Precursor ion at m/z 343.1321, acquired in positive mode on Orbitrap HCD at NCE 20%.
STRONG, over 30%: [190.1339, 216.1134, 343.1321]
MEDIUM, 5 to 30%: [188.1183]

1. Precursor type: [M+H]+
2. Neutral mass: 342.1247
3. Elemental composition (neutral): C18H19ClN4O
4. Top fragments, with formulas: 216.1134 C12H14N3O+, 190.1339 C11H16N3+, 188.1183 C11H14N3+
5. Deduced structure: c1(Cl)ccccc1NC(=O)N1CCC2CN(c3ccccn3)CC21
6. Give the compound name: N-(2-chlorophenyl)-5-(pyridin-2-yl)-octahydropyrrolo[3,4-b]pyrrole-1-carboxamide
